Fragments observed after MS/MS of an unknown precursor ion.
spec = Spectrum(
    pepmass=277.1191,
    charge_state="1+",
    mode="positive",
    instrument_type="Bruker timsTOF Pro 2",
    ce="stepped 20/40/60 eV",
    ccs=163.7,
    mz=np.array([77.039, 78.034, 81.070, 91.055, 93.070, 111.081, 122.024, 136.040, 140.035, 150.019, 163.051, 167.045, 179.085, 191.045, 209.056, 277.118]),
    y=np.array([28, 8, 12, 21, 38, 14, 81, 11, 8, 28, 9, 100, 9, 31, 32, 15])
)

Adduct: [M+H]+
Neutral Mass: 276.1110
Precursor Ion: C14H17N2O4+
Fragments: 167.045 C7H7N2O3+; 122.024 C6H4NO2+; 93.070 C7H9+
Formula: C14H16N2O4
Rdbe: 8
Groups: carboxylic acid; amide; pyridine
Smiles: O=C(O)c1ccc(C(=O)NC2COC3(CCC3)C2)nc1
